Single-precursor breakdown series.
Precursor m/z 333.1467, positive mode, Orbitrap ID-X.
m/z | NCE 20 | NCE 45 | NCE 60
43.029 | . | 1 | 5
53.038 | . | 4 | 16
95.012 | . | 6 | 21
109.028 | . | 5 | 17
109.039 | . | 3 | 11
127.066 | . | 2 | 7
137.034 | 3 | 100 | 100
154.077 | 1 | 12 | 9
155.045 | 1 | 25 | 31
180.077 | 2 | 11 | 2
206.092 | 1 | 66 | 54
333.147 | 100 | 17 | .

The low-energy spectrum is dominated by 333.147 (C15H18FN6O2+), the high-energy spectrum by 137.034 (C6H5N2O2+).
- In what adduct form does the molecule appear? [M+H]+
- Suggest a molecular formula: C15H17FN6O2
- Identify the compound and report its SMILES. Cc1ncnc(N2CCN(C(=O)c3ccc(=O)n(C)n3)CC2)c1F
